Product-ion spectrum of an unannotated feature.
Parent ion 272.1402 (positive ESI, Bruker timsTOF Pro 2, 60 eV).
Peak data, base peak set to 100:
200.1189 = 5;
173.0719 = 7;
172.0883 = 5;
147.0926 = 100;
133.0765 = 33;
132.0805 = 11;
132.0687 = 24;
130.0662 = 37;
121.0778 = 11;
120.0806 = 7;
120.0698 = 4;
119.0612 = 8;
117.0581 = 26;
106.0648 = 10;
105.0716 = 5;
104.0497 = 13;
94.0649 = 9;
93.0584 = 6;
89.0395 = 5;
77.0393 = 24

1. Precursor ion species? [M+H]+
2. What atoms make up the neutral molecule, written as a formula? C15H17N3O2
3. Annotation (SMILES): Cc1cc(CC(=O)Nc2ccc3c(c2)CCCN3)no1
4. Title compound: 2-(5-methyl-1,2-oxazol-3-yl)-N-(1,2,3,4-tetrahydroquinolin-6-yl)acetamide
